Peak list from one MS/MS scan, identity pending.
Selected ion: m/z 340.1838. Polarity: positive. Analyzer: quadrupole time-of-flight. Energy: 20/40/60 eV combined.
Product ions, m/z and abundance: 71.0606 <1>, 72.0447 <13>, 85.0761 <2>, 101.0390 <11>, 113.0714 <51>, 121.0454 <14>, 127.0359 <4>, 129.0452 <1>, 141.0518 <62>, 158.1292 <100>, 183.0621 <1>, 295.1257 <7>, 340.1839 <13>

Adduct [M+H]+ -> M = 340.1838 - 1.0073 = 339.1765 Da
33 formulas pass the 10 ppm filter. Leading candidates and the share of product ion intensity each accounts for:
C12H21N9O3 -0.6 ppm, 100%
C17H23F2N3O2 +2.0 ppm, 100%
C13H19F2N9 +10.0 ppm, 99%
Coverage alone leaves C17H23F2N3O2 and C12H21N9O3 tied. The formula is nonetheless C17H23F2N3O2 (+2.0 ppm, RDBE 7).
Can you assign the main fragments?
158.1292 C7H16N3O+, loss of C10H8F2O
141.0518 C8H7F2+, loss of C9H17N3O2
121.0454 C8H6F+, loss of C9H18FN3O2
113.0714 C5H9N2O+, loss of C12H15F2NO
72.0447 C3H6NO+, loss of C14H18F2N2O
All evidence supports C17H23F2N3O2 with the connectivity CC(CC(=O)N1CCN(C(=O)N(C)C)CC1)c1ccc(F)cc1F.
